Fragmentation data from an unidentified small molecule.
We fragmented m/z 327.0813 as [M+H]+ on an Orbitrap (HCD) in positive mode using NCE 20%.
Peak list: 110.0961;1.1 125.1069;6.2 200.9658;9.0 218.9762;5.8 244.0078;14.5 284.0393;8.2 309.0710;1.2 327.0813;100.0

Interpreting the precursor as [M+H]+ gives M = 327.0813 - 1.0073, i.e. 326.0740 Da.
Elemental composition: C13H19BrN4O, -0.6 ppm, RDBE 6.
Fragment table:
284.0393 C11H15BrN3O+, loss of C2H5N
244.0078 C8H11BrN3O+, loss of C5H9N
200.9658 C6H6BrN2O+, loss of C7H14N2
125.1069 C7H13N2+, loss of C6H7BrN2O
Rough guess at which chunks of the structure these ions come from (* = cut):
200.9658 *C(=O)c1nn(C)c(C)c1Br
125.1069 *N1CCN2CCCC2C1
Assigned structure Cc1c(Br)c(C(=O)N2CCN3CCCC3C2)nn1C; molecular formula C13H19BrN4O.
Configuration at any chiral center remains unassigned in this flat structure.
